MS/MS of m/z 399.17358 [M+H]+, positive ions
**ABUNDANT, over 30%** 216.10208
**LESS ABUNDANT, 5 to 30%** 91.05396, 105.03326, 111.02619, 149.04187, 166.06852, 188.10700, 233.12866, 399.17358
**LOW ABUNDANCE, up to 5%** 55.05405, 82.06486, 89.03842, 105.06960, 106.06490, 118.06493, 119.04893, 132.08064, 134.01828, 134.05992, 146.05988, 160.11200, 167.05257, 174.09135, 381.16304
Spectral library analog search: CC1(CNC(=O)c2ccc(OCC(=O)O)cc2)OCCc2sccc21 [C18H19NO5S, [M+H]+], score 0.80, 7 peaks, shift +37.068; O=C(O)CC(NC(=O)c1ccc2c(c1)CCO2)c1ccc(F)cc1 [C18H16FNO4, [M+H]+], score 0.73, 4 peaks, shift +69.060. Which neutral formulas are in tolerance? C22H26N2O3S (-0.3 ppm), C19H24F2N2O5 (+2.4 ppm), C13H26F4N2O7 (-3.3 ppm); 59 CHNOPSFCl formulas within 5 ppm. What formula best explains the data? C22H26N2O3S. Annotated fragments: 216.10208 C13H14NO2+; 188.10700 C12H14NO+; 149.04187 C9H9S+. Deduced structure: CC1(CNC(=O)c2ccc(CN3CCCCC3=O)cc2)OCCc2sccc21. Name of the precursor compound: N-({4-methyl-4H,6H,7H-thieno[3,2-c]pyran-4-yl}methyl)-4-[(2-oxopiperidin-1-yl)methyl]benzamide. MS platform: Orbitrap ID-X. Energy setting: stepped or merged NCE 20/30/60.
